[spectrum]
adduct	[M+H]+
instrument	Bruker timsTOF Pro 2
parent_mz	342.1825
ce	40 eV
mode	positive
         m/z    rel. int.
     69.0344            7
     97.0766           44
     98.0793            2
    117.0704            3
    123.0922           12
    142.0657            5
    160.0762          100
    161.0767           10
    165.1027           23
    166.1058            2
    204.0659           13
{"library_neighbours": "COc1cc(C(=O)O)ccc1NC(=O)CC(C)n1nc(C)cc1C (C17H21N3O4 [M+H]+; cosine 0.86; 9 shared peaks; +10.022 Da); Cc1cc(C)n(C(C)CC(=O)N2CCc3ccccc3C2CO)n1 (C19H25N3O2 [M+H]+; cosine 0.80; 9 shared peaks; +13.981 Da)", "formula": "C19H23N3O3", "precursor_ion": "C19H24N3O3+", "fragments": "204.0659 C11H10NO3+, 165.1027 C9H13N2O+, 160.0762 C10H10NO+, 142.0657 C10H8N+, 123.0922 C7H11N2+, 117.0704 C9H9+, 97.0766 C5H9N2+, 69.0344 C4H5O+", "name": "2-[3-(3,5-dimethyl-1H-pyrazol-1-yl)butanoyl]-1,2,3,4-tetrahydroisoquinoline-8-carboxylic acid", "smiles": "Cc1cc(C)n(C(C)CC(=O)N2CCc3cccc(C(=O)O)c3C2)n1"}
